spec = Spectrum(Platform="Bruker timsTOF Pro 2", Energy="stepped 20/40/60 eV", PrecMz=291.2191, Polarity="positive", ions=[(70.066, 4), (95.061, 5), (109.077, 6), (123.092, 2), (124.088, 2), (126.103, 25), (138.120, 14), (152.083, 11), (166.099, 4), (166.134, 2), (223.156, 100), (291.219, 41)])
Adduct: [M+H]+
Formula: C16H26N4O
Fragments: 223.156 C11H19N4O+, 152.083 C7H10N3O+, 126.103 C6H12N3+
Smiles: Cc1nn(C)c(C)c1NC(=O)CN(C1CCCC1)C1CC1
